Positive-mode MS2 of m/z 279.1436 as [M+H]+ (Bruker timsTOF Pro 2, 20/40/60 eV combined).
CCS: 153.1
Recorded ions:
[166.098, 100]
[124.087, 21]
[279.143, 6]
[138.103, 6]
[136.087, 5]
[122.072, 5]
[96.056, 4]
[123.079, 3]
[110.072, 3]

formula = C11H17F3N4O
smiles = Cc1n[nH]c(C2CCOC2CN(C)CC(F)(F)F)n1
